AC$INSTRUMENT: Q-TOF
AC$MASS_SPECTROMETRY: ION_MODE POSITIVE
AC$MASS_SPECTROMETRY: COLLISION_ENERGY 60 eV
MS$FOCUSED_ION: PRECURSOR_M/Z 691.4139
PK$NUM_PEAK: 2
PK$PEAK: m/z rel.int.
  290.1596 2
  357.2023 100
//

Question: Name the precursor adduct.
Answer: [2M+Na]+
Question: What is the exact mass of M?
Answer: 334.2117
Question: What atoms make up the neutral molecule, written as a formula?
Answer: C16H26N6O2
Question: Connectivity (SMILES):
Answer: CCN(CC(C)C#N)C(=O)CN1CCOC(c2nncn2CC)C1
